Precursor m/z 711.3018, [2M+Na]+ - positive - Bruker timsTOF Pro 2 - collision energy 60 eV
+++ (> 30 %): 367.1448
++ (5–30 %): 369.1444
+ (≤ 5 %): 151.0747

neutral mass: 344.1558
precursor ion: C38H48N4NaO4S2+
fragments: 367.1448 C19H24N2NaO2S+
formula: C19H24N2O2S
rdbe: 9
groups: amide, tertiary amine, benzene ring
smiles: CC(C)(CNC(=O)c1cccc2ccccc12)N1CCS(=O)CC1
